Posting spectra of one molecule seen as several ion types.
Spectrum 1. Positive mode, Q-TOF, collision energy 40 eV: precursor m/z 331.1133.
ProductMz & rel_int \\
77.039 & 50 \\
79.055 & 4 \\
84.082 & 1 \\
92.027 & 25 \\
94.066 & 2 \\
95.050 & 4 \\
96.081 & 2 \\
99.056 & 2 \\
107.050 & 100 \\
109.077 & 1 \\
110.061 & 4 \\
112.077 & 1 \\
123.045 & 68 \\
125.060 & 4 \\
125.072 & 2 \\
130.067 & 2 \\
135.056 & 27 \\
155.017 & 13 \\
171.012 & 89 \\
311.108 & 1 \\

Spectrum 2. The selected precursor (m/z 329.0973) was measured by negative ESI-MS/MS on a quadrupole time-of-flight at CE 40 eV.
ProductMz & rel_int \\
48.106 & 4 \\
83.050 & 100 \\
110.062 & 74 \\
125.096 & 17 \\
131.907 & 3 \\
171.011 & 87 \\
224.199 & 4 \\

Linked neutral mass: 330.1060 from 331.1133 as [M+H]+; 330.1046 from 329.0973 as [M-H]-
1. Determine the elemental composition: C14H19FN2O4S
2. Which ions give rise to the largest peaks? from the [M-H]- precursor, 110.062 C6H8NO-; 83.050 C5H7O-
3. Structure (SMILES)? COc1ccc(S(=O)(=O)N2CC(NC(=O)C(C)(C)F)C2)cc1
